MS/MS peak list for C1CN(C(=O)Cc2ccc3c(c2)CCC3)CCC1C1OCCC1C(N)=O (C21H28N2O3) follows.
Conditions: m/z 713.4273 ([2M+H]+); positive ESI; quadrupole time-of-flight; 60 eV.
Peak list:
- MAJOR (> 30 %): 357.219 [C21H29N2O3+] 199.145 [C10H19N2O2+] 131.085 [C10H11+]
- MINOR (≤ 5 %): 200.155 184.123 170.115 165.089 [C10H13O2+]
